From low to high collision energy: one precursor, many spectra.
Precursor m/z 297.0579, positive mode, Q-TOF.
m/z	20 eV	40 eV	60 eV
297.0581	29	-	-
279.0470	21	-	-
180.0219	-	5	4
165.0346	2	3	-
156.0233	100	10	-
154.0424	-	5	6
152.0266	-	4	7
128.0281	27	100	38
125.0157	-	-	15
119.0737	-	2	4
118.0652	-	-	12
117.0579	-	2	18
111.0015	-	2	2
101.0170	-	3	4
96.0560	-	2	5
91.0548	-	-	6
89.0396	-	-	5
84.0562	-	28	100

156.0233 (C5H6N3OS+) rules the low-energy spectrum, and 84.0562 (C3H6N3+) rules the high-energy one.
Question: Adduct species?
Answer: [M+H]+
Question: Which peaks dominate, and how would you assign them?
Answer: 279.0470 C12H12ClN4S+, 156.0233 C5H6N3OS+, 128.0281 C4H6N3S+, 125.0157 C7H6Cl+, 118.0652 C8H8N+, 117.0579 C8H7N+, 84.0562 C3H6N3+
Question: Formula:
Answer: C12H13ClN4OS
Question: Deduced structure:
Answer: Cc1ccc(Cl)cc1NC(=O)CSc1ncnn1C
